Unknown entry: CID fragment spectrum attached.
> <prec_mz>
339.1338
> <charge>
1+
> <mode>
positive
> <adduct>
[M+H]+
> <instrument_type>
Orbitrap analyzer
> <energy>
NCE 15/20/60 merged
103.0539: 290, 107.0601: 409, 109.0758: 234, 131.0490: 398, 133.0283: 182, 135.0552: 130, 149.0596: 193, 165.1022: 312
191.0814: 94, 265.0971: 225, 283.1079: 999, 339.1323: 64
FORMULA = C19H18N2O4
SMILES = O=C(CC)Nc1ccc(NC(=O)CC2OC(=O)c3ccccc32)cc1
